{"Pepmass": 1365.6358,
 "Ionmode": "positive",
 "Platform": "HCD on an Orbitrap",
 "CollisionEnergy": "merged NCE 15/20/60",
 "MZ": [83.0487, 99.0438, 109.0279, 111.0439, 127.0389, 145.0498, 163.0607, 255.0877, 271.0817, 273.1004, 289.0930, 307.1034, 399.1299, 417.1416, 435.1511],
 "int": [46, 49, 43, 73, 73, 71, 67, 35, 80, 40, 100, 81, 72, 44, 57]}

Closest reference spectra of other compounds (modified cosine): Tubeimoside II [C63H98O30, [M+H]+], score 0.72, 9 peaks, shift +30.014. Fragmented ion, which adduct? [M+H]+. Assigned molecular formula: C64H100O31. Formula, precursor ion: C64H101O31+. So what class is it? Prenol lipids. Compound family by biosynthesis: Terpenoids > Triterpenoids. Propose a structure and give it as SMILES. CC1OC2OC3C(OCC(O)C3O)OC(=O)C34CCC(C)(C)CC3C3=CCC5C6(C)CC(O)C(OC7OC(CO)C(O)C(O)C7OC7OC(COC(=O)CC(C)(O)CC(=O)OC1C(OC1OCC(O)C(O)C1O)C2O)C(O)C(O)C7O)C(C)(CO)C6CCC5(C)C3(C)CC4O. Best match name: Tubeimoside III. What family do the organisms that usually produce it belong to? Cucurbitaceae.
